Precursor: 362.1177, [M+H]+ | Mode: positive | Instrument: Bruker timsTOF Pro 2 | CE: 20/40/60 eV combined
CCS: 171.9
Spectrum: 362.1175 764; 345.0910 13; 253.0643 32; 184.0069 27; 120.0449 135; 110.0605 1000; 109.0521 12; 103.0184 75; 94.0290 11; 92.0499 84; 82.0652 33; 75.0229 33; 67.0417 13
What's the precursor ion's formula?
C17H20N3O4S+
Major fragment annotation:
253.0643 C11H13N2O3S+; 120.0449 C7H6NO+; 110.0605 C6H8NO+; 103.0184 C7H3O+; 92.0499 C6H6N+; 82.0652 C5H8N+; 75.0229 C6H3+
So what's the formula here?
C17H19N3O4S
Substructures:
amide; sulfonamide; benzene ring; pyridine; pyrrolidine
Structural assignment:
Cc1ncccc1OC1CCN(S(=O)(=O)c2cccc(C(N)=O)c2)C1
